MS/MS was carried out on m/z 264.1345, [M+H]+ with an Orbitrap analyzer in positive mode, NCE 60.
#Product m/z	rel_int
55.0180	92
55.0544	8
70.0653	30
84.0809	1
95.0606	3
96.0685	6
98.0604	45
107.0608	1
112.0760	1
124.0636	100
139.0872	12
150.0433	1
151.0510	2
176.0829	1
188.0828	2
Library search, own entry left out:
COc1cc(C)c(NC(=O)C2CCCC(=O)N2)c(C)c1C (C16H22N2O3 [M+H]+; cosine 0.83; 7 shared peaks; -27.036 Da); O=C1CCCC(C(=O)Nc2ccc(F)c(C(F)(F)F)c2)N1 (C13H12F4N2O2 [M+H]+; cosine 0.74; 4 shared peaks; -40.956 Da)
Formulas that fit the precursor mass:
C13H17N3O3 (+0.9 ppm), C11H19F2N3S (+1.7 ppm), C10H18FN3O4 (-3.5 ppm), C7H18N7O2P (+4.8 ppm); 5 CHNOPSFCl formulas within 5 ppm
Molecular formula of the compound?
C13H17N3O3
Inferred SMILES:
COc1ncc(C)cc1NC(=O)C1CCCC(=O)N1
What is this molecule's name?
(2R)-N-(2-methoxy-5-methylpyridin-3-yl)-6-oxopiperidine-2-carboxamide
